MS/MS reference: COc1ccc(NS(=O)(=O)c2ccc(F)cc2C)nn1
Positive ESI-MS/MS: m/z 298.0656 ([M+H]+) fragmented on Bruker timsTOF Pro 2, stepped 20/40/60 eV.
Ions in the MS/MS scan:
tall, > 30 % at m/z 109.045	124.051	298.066.
medium, 5–30 % at m/z 83.029	96.056	125.059	173.007.
